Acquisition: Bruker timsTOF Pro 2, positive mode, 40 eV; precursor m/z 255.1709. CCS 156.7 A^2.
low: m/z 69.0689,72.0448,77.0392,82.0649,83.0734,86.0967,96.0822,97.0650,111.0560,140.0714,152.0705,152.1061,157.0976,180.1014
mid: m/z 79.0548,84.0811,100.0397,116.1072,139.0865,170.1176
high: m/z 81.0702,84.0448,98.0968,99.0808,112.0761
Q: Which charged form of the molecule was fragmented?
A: [M+H]+
Q: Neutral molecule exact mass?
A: 254.1630
Q: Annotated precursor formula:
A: C13H23N2O3+
Q: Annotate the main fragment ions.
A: 112.0761 C6H10NO+, 99.0808 C6H11O+, 98.0968 C6H12N+, 84.0448 C4H6NO+, 81.0702 C6H9+
Q: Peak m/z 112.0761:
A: C6H10NO+
Q: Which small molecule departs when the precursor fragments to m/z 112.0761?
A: C7H13NO2
Q: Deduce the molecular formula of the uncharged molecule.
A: C13H22N2O3
Q: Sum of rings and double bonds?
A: 4
Q: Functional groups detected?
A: amide; lactam
Q: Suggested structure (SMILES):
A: CCN1CC(C(=O)NC2(C)CCOC2C)CC1=O
